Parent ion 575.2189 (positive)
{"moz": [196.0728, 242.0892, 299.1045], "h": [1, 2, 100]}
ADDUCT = [2M+Na]+
FORMULA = C11H20N2O4S
PRECURSOR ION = C22H40N4NaO8S2+
SMILES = CC1(C)CNC(=O)C1NS(=O)(=O)CC1CCOC1
INSTRUMENT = Bruker timsTOF Pro 2
COLLISION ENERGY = 60 eV
CCS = 277.2
